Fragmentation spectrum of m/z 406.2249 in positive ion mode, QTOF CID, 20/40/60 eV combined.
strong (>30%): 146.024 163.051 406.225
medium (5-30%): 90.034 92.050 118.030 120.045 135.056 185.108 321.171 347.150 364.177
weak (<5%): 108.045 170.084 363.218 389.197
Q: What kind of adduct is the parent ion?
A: [M+H]+
Q: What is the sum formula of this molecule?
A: C23H27N5O2
Q: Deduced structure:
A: CC(C)n1c(C2CCCN(C(=O)c3cccc(NC(N)=O)c3)C2)nc2ccccc21
